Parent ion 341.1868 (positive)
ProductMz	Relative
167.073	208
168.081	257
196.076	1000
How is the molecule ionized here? [M+H]+. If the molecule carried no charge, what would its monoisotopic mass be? 340.1787. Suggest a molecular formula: C20H24N2O3. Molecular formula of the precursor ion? C20H25N2O3+. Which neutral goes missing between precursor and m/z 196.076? C7H15NO2. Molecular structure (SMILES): COCC1CC(OC)CN1C(=O)c1cccc(-c2ccccn2)c1C. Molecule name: 2-{3-[(2S,4S)-4-methoxy-2-(methoxymethyl)pyrrolidine-1-carbonyl]-2-methylphenyl}pyridine. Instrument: Bruker timsTOF Pro 2. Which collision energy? 40 eV. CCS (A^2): 181.9.
